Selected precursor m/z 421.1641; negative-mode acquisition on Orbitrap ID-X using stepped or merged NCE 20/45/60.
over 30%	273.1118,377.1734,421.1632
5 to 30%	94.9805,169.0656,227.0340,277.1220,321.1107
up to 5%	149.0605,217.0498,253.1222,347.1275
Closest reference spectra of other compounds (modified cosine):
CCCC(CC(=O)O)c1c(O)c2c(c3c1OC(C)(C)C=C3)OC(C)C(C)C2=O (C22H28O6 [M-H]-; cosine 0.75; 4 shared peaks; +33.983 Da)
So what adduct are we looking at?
[M-H]-
Neutral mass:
422.1729
What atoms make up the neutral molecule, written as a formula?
C25H26O6
Fragment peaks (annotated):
377.1734 C24H25O4-, 321.1107 C20H17O4-, 277.1220 C19H17O2-, 273.1118 C16H17O4-, 253.1222 C17H17O2-, 217.0498 C12H9O4-, 169.0656 C12H9O-, 149.0605 C9H9O2-
Molecule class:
1-benzopyrans
Biosynthetic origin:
Shikimates and Phenylpropanoids / Coumarins / Pyranocoumarins
Which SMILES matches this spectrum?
CC1Oc2c(c(O)c3c(c2C(CC(=O)O)c2ccccc2)OC(C)(C)C=C3)C(=O)C1C
Proper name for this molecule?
3-[(7S,8S)-5-hydroxy-2,2,7,8-tetramethyl-6-oxo-7,8-dihydropyrano[3,2-g]chromen-10-yl]-3-phenylpropanoic acid
